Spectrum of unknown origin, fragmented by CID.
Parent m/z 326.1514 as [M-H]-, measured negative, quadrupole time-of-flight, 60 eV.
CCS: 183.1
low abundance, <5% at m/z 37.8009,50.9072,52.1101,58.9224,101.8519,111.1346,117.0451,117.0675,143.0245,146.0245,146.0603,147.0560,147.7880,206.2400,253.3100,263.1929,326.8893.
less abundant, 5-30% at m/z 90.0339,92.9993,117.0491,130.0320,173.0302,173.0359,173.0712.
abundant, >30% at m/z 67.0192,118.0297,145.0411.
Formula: C18H21N3O3
Name: N-{[3-(furan-2-amido)phenyl]methyl}-3-methylpyrrolidine-1-carboxamide
Smiles: CC1CCN(C(=O)NCc2cccc(NC(=O)c3ccco3)c2)C1
